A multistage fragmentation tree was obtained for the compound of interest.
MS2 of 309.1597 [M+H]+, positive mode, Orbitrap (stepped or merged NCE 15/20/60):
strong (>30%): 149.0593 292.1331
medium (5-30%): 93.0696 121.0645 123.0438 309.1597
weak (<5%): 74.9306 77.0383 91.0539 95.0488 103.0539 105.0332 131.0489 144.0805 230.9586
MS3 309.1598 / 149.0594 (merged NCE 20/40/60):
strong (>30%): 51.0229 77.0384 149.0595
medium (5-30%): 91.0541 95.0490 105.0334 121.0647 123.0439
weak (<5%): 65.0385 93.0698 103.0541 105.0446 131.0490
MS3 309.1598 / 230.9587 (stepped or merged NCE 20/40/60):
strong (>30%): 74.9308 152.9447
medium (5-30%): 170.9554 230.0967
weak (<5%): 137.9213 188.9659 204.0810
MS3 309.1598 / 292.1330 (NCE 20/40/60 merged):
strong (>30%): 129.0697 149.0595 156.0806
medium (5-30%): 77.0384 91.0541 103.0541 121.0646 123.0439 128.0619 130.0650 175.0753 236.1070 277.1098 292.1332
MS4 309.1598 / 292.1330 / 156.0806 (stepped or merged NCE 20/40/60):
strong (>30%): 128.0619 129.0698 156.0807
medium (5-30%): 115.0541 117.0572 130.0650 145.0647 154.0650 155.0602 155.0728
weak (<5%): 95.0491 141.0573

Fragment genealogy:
C19H21N2O2+, minus C10H12N2 gives C9H9O2+
C19H21N2O2+, minus H3N gives C19H18NO2+, minus C8H8O2 gives C11H10N+
- Proposed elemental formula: C19H20N2O2
- Which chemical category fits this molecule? Indoles and derivatives / Tryptamines and derivatives
- SMILES: c1ccc2c(CCNCc3ccc4c(c3)OCCO4)c[nH]c2c1
